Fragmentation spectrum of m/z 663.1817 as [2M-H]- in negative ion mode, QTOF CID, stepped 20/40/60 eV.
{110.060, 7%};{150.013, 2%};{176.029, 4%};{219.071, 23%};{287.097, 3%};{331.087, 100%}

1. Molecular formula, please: C15H16N4O3S
2. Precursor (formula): C30H31N8O6S2-
3. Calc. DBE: 10
4. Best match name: 2-(4-{thieno[2,3-d]pyrimidin-4-yl}piperazine-1-carbonyl)cyclopropane-1-carboxylic acid
5. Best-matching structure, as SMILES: C1CN(c2ncnc3sccc23)CCN1C(=O)C1CC1C(=O)O
